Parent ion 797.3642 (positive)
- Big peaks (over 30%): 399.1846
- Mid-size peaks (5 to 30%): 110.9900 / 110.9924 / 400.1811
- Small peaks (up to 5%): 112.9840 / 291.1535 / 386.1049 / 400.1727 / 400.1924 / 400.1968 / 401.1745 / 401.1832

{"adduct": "[2M+H]+", "formula": "C21H26N4O2S", "rdbe": "11", "smiles": "O=C(c1ccsc1)N1CCCC(C2CCN(C(=O)c3ccnnc3)CC2)CC1", "instrument": "Bruker timsTOF Pro 2", "collision_energy": "60 eV", "ccs": "265.7"}
